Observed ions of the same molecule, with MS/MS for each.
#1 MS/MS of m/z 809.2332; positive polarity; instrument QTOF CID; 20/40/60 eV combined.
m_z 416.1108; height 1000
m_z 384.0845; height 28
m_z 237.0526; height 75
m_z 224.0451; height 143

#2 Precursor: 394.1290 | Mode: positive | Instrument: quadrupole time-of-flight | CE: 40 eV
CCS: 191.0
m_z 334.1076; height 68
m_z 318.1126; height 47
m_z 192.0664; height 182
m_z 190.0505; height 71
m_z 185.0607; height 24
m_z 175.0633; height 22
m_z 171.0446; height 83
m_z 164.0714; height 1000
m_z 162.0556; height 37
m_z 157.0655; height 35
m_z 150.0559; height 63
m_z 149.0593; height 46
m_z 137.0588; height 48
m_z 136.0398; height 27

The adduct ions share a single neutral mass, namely 393.1220 from 809.2332 as [2M+Na]+; 393.1217 from 394.1290 as [M+H]+.
Question: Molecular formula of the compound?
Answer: C22H19NO6
Question: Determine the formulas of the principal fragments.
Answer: from the [2M+Na]+ precursor, 416.1108 C22H19NNaO6+; 237.0526 C13H10NaO3+
Question: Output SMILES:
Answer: COC(=O)c1ccc2ccccc2c1OCC(=O)Nc1ccc2c(c1)OCCO2
